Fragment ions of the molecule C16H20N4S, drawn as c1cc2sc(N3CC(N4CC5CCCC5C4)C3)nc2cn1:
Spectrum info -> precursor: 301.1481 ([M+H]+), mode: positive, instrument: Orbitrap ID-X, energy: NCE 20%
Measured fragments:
{301.1480, 100} C16H21N4S+
{124.1117, 12} C8H14N+
{190.0432, 9} C9H8N3S+
{150.1274, 8} C10H16N+
{164.0275, 8} C7H6N3S+
{192.0586, 7} C9H10N3S+
{136.1118, 3} C9H14N+
